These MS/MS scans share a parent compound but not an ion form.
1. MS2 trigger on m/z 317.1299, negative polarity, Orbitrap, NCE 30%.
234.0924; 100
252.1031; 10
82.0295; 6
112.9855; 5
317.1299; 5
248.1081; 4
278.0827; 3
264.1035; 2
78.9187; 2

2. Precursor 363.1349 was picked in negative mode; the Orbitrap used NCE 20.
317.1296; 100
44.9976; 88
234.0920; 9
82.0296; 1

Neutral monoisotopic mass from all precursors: 318.1372 from 317.1299 as [M-H]-; 318.1367 from 363.1349 as [M+HCOO]-.
{"formula": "C20H18N2O2", "fragments": "from the [M-H]- precursor, 234.0924 C16H12NO-, 82.0295 C4H4NO-", "smiles": "COc1cccc(-c2cc(C(=O)NC3CC3)c3ccccc3n2)c1", "name": "N-cyclopropyl-2-(3-methoxyphenyl)quinoline-4-carboxamide"}
